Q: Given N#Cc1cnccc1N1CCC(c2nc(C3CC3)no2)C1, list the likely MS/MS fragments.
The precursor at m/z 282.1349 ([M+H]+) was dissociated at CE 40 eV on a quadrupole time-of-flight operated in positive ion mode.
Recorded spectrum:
105.0453,68; 120.0567,49; 130.0417,32; 132.0562,999; 143.0611,34; 145.0765,129; 146.0358,39; 146.0743,28; 155.0609,73; 157.0664,33; 170.0717,85; 172.0876,308; 182.0721,187; 198.0670,33; 199.0988,34; 200.0825,160; 215.0933,29; 282.1359,38
